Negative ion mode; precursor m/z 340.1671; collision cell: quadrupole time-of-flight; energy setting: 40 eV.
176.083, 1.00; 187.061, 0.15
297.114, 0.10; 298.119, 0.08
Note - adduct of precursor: [M-H]-. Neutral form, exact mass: 341.1739. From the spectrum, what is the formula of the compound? C19H23N3O3. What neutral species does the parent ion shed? C3H6 (propene) to 298.119. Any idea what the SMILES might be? CC(C)c1noc(C23CCCC2CN(C(=O)c2cccc(O)c2)C3)n1.
